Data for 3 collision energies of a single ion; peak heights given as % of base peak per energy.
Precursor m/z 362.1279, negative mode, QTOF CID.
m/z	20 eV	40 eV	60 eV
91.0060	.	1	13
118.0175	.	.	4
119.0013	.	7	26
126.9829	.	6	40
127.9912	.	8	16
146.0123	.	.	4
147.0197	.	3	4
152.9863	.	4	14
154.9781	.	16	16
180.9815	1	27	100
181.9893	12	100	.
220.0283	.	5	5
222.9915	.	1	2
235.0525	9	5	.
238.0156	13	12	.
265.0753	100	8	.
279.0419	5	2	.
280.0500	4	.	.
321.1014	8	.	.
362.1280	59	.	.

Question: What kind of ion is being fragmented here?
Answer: [M-H]-
Question: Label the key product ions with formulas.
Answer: 181.9893 C7H3ClN2O2-, 180.9815 C7H2ClN2O2-, 154.9781 C6H2ClNO2-, 152.9863 C6H2ClN2O-, 127.9912 C5H3ClNO-, 126.9829 C5H2ClNO-
Question: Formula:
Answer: C18H22ClN3O3
Question: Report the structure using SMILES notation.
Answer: CCc1onc(C)c1NC(=O)c1cnc(OC2CCCCC2)c(Cl)c1
Question: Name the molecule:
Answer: 5-chloro-6-(cyclohexyloxy)-N-(5-ethyl-3-methyl-1,2-oxazol-4-yl)pyridine-3-carboxamide
